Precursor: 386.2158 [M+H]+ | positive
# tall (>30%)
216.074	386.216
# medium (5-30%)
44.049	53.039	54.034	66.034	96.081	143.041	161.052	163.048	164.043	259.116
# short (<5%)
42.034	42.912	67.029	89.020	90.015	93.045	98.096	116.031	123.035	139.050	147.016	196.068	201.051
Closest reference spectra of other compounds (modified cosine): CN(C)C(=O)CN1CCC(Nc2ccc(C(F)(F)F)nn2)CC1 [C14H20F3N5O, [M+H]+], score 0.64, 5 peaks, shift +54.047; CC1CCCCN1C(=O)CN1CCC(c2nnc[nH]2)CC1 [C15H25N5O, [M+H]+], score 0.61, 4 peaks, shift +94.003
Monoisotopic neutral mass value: 385.2089
Formula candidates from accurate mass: C20H32FNO3S (-0.4 ppm), C18H26F3N5O (-1.1 ppm), C14H33FN5O2PS (+2.2 ppm); 24 CHNOPSFCl formulas within 5 ppm
Suggest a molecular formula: C18H26F3N5O
Functional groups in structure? amide; tertiary amine; piperidine; pyrimidine; trifluoromethyl
Structure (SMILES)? O=C(CN1CCC(Nc2cc(C(F)(F)F)ncn2)CC1)N1CCCCCC1
MS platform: Orbitrap ID-X, MSn scans merged into one pseudo-MS2
CE: merged NCE 20/40/45/60
